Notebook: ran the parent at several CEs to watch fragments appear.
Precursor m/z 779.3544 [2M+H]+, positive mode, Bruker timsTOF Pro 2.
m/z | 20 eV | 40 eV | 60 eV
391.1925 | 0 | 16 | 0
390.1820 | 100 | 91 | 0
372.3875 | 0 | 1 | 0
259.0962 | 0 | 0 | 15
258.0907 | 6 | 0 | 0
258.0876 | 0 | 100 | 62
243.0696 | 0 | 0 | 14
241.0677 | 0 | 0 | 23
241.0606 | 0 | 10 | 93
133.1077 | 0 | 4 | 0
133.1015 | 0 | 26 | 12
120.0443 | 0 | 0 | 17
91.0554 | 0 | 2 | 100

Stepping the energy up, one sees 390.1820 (C23H24N3O3+) lose its lead to 91.0554 (C7H7+).
{"fragments": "390.1820 C23H24N3O3+; 258.0876 C13H12N3O3+; 241.0606 C13H9N2O3+; 133.1015 C10H13+; 120.0443 C7H6NO+; 91.0554 C7H7+", "formula": "C23H23N3O3", "smiles": "CCCC(NC(=O)c1ccc(NC(=O)c2ccc(=O)[nH]c2)cc1)c1ccccc1"}
